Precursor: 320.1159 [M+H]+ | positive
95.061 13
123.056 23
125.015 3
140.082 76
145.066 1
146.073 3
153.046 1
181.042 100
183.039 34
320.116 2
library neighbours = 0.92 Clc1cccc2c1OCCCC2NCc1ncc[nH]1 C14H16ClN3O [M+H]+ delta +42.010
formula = C16H18ClN3O2
smiles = Cc1cc(CC(=O)NC2CCCOc3cc(Cl)ccc32)n[nH]1
instrument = Bruker timsTOF Pro 2
collision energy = 20 eV
ccs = 181.3
